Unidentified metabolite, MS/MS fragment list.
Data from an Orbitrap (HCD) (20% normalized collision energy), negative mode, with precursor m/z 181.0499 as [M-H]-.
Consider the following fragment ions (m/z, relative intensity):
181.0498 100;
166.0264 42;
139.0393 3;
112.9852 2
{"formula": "C9H10O4", "class": "Organooxygen compounds", "name": "1-(2,4-Dihydroxy-6-methoxyphenyl)ethan-1-one", "smiles": "COc1cc(O)cc(O)c1C(C)=O", "reported_from": "Tanacetum densum, Artemisia oliveriana, Artemisia barrelieri"}
